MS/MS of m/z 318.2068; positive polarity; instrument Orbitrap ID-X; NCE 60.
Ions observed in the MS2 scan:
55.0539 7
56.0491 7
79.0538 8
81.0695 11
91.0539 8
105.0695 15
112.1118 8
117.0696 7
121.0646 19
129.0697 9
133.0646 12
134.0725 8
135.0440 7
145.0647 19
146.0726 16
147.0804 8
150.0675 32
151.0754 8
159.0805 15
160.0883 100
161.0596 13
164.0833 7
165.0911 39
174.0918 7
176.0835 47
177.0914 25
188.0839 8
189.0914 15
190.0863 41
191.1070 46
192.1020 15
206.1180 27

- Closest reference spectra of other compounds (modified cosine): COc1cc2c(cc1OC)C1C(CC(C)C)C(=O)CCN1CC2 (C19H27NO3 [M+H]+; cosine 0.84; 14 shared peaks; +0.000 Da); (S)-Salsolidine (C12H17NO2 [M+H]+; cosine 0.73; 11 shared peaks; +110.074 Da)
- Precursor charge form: [M+H]+
- Give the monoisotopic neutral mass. 317.1991
- Formula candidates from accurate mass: C19H27NO3 (+1.4 ppm), C17H29F2NS (+2.0 ppm), C14H28ClN5O (+4.1 ppm); 7 CHNOPSFCl formulas within 5 ppm
- Molecular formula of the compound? C19H27NO3
- State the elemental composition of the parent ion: C19H28NO3+
- MS2 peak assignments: 191.1070 C12H15O2+, 190.0863 C11H12NO2+, 176.0835 C11H12O2+, 165.0911 C10H13O2+, 160.0883 C11H12O+
- Identify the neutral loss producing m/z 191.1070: C7H13NO
- Assigned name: Tetrabenazine
- Elucidated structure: COc1cc2c(cc1OC)C1CC(=O)C(CC(C)C)CN1CC2
